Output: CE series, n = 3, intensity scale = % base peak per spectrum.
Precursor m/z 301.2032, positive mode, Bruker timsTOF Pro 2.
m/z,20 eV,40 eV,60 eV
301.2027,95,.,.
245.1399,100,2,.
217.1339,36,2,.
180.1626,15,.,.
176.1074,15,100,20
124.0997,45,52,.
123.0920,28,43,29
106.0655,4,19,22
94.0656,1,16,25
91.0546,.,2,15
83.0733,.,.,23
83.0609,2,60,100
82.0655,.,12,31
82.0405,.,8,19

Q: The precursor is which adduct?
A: [M+H]+
Q: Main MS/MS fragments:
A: 245.1399 C13H17N4O+; 176.1074 C11H14NO+; 123.0920 C7H11N2+; 106.0655 C7H8N+; 91.0546 C7H7+; 83.0733 C5H9N+; 82.0655 C5H8N+; 82.0405 C3H4N3+
Q: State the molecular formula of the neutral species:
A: C17H24N4O
Q: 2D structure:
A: CC(C)(C)n1cc(CN2CCC(Oc3ccccc3)C2)nn1
